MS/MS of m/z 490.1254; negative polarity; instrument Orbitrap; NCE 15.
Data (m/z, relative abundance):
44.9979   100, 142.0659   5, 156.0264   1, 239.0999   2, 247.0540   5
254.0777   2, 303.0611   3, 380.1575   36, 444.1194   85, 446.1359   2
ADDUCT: [M+HCOO]-
FORMULA: C22H21F2N3O3S
SMILES: CC1=C(c2ccccc2)S(=O)(=O)N=C1N1CCCN(C(=O)c2cc(F)cc(F)c2)CC1
NAME: (3,5-DIFLUOROPHENYL)[4-(4-METHYL-1,1-DIOXIDO-5-PHENYL-3-ISOTHIAZOLYL)-1,4-DIAZEPAN-1-YL]METHANONE
